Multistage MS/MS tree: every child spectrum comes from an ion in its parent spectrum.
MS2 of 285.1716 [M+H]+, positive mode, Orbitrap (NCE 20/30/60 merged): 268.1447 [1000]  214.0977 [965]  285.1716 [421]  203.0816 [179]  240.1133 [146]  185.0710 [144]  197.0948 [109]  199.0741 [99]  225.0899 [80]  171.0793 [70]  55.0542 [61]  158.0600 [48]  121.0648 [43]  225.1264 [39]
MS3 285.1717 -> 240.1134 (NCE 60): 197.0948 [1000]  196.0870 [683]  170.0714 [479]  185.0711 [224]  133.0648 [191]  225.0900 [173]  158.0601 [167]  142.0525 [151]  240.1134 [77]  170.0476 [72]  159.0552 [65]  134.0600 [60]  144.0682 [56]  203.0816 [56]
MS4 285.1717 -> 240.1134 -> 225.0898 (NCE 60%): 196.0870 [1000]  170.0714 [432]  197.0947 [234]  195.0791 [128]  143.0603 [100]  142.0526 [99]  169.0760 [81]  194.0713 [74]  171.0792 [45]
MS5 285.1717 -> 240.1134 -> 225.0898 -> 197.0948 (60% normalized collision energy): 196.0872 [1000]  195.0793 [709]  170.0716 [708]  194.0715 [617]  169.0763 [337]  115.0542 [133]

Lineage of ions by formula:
C16H21N4O+ -(C2H7N)-> C14H14N3O+ -(CH3)-> C13H11N3O+ -(CO)-> C12H11N3+
{"formula": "C16H20N4O", "smiles": "C1CN(c2nccc(-c3ccc(OC)cc3)n2)CCC1N"}
